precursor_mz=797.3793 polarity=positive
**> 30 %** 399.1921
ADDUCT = [2M+H]+
FORMULA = C23H22N6O
PRECURSOR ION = C46H45N12O2+
INSTRUMENT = Bruker timsTOF Pro 2
COLLISION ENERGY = 20 eV
CCS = 290.0
